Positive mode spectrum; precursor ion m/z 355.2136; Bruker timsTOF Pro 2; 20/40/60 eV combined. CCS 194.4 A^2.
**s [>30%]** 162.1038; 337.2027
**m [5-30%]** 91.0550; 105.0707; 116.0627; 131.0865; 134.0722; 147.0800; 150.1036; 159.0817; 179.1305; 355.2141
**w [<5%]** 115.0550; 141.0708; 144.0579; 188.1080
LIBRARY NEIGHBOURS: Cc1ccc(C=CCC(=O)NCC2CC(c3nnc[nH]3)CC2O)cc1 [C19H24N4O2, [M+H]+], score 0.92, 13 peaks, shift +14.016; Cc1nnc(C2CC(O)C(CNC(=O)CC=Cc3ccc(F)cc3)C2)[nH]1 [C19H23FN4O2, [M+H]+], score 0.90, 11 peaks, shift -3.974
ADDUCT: [M+H]+
FORMULA: C20H26N4O2
FRAGMENTS: 337.2027 C20H25N4O+, 162.1038 C9H12N3+, 131.0865 C10H11+
DIAGNOSTIC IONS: 91.0550 = benzyl/tropylium
SMILES: Cc1ccc(C=CCC(=O)NCC2CC(c3nnc(C)[nH]3)CC2O)cc1
